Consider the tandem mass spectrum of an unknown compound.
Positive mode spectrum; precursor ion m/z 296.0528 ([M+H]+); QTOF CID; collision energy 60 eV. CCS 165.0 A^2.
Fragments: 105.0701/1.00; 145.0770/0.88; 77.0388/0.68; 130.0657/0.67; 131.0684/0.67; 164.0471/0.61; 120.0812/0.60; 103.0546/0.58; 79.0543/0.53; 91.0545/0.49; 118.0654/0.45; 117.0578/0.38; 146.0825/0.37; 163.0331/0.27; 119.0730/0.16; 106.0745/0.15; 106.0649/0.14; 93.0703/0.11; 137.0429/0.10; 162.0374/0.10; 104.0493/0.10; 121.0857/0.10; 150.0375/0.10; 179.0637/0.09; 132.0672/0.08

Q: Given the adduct [M+H]+, what is the neutral mass? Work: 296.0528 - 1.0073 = 295.0455 Da.
57 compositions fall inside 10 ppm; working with C12H13N3O2S2 (+2.1 ppm; RDBE 8).
Peak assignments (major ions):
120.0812 C8H10N+, loss of C4H4N2O2S2
119.0730 C8H9N+, loss of C4H5N2O2S2
118.0654 C8H8N+, loss of C4H6N2O2S2
106.0649 C7H8N+, loss of C5H6N2O2S2
105.0701 C8H9+, loss of C4H5N3O2S2
103.0546 C8H7+, loss of C4H7N3O2S2
93.0703 C7H9+, loss of C5H5N3O2S2
91.0545 C7H7+, loss of C5H7N3O2S2
77.0388 C6H5+, loss of C6H9N3O2S2; phenyl
Match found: C12H13N3O2S2 / C(=O)(O)CSc1nnc(Nc2c(C)cccc2C)s1
